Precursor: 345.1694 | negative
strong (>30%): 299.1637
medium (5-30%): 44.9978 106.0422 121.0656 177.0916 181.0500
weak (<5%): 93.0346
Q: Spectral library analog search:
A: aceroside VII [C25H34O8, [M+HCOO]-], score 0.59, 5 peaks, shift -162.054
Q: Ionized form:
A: [M+HCOO]-
Q: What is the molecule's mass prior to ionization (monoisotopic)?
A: 300.1725
Q: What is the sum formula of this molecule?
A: C19H24O3
Q: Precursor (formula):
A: C20H25O5-
Q: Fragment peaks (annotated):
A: 299.1637 C19H23O3-; 177.0916 C11H13O2-; 121.0656 C8H9O-
Q: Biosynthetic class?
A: Shikimates and Phenylpropanoids / Diarylheptanoids / Linear diarylheptanoids
Q: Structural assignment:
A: Oc1ccc(CCCCC(O)CCc2ccc(O)cc2)cc1
Q: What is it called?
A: (+)-Centrolobol
Q: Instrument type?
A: Orbitrap ID-X
Q: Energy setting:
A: NCE 15/20/60 merged
